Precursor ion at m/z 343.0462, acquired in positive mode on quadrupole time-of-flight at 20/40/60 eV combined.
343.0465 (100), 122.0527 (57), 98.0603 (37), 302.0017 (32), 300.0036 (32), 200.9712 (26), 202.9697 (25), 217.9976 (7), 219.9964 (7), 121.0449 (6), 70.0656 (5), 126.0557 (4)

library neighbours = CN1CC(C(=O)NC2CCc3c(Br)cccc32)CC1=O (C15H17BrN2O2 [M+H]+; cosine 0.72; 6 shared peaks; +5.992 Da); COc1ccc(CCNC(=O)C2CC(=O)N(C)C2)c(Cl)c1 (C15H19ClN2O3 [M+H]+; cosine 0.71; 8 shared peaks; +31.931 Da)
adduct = [M+H]+
formula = C14H16BrFN2O2
precursor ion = C14H17BrFN2O2+
fragments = 300.0036 C12H12BrFNO2+; 217.9976 C8H10BrFN+; 200.9712 C8H7BrF+; 122.0527 C8H7F+; 98.0603 C5H8NO+
diagnostic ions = 70.0656 = pyrrolinium (proline/pyrrolidine immonium)
smiles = CN1CC(C(=O)NCCc2ccc(F)c(Br)c2)CC1=O
